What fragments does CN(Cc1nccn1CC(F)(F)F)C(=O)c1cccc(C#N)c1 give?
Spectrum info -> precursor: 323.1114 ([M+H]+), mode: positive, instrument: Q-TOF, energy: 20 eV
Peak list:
130.029: 10%
163.048: 100%
280.070: 8%
323.112: 54%
Collision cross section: 174.6
